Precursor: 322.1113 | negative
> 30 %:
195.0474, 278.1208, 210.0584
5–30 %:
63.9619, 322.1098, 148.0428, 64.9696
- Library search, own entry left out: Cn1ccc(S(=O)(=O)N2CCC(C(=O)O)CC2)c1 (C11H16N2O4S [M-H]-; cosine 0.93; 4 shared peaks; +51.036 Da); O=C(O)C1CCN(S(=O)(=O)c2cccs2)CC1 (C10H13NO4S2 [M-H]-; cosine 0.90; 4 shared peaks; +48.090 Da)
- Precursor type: [M-H]-
- Theoretical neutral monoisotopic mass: 323.1191
- What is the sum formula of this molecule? C16H21NO4S
- Assign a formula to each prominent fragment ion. 278.1208 C15H20NO2S-; 210.0584 C10H12NO2S-; 195.0474 C10H11O2S-; 148.0428 C5H10NO2S-; 63.9619 O2S-
- What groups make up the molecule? carboxylic acid, sulfonamide, benzene ring, piperidine
- Inferred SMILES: O=C(O)C1CCN(S(=O)(=O)c2ccc3c(c2)CCCC3)CC1
- Instrument: Orbitrap ID-X
- Collision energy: NCE 45%
